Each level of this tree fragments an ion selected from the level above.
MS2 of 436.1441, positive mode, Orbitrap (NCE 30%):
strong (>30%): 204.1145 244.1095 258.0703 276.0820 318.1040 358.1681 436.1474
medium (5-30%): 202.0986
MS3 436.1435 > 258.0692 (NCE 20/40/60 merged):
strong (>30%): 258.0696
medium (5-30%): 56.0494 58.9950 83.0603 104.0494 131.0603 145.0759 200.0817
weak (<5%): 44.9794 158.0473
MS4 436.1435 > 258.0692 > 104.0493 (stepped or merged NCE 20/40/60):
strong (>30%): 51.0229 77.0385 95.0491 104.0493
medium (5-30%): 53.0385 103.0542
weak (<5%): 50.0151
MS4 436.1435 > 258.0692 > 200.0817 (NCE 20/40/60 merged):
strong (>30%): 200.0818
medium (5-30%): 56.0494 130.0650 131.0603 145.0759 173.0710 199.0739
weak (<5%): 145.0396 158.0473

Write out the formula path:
C22H22N5O3S+ -(C9H10N2O2)-> C13H12N3OS+ -(C2H2S)-> C11H10N3O+
Adduct: [M+H]+. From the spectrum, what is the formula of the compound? C22H21N5O3S. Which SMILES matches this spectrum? C(Sc1nnc(Cc2ccccc2)o1)C(=O)Nc1c(C)n(C)n(-c2ccccc2)c1=O.
